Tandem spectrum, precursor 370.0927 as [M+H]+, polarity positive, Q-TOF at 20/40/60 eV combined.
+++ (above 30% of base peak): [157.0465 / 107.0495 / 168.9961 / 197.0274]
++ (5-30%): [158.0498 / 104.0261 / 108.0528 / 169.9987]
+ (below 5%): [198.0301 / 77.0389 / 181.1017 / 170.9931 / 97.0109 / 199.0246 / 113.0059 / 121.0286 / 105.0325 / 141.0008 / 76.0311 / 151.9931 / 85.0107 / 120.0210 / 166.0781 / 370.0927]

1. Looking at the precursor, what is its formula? C17H18F2NO4S+
2. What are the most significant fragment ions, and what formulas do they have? 157.0465 C8H7F2O+; 107.0495 C7H7O+; 104.0261 C7H4O+; 97.0109 C5H5S+; 77.0389 C6H5+
3. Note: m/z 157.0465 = C8H7F2O+
4. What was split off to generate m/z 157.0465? C9H11NO3S
5. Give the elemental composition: C17H17F2NO4S
6. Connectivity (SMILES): N(Cc1ccc(OC(F)F)cc1)C(=O)c1ccccc1S(=O)(=O)CC
7. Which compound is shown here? N-{[4-(difluoromethoxy)phenyl]methyl}-2-(ethanesulfonyl)benzamide
